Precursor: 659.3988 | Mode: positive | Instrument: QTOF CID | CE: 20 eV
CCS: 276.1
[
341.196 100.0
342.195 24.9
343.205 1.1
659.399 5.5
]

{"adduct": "[2M+Na]+", "formula": "C17H26N4O2", "fragments": "341.196 C17H26N4NaO2+"}
